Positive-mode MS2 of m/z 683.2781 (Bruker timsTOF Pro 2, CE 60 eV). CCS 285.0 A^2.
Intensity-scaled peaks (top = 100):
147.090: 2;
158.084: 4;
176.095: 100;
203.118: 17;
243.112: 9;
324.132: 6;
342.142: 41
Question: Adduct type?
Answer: [2M+H]+
Question: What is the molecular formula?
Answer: C16H18F3N3O2
Question: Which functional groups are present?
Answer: lactam, aniline nitrogen, benzene ring, trifluoromethyl
Question: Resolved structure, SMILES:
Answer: O=C1CCCc2cc(NC3CCN(CC(F)(F)F)C3=O)ccc2N1
